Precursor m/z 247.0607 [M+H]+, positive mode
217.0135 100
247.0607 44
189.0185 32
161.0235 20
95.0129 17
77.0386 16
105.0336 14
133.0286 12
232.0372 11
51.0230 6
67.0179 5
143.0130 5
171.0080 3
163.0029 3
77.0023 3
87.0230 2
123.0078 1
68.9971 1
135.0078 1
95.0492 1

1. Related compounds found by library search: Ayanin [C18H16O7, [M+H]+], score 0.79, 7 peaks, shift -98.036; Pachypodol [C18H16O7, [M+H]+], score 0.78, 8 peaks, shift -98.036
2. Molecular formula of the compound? C13H10O5
3. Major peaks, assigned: 232.0372 C12H8O5+; 217.0135 C11H5O5+; 189.0185 C10H5O4+; 171.0080 C10H3O3+; 77.0386 C6H5+
4. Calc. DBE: 9
5. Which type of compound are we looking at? Furanocoumarins
6. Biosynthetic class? Shikimates and Phenylpropanoids / Coumarins
7. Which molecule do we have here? Isopimpinellin
8. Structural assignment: COc1c2ccoc2c(OC)c2oc(=O)ccc12
9. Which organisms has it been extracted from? Apium graveolens, Toddalia asiatica and others
10. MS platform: Orbitrap ID-X, MSn scans merged into one pseudo-MS2
11. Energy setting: NCE 20/30/40/45/60 merged
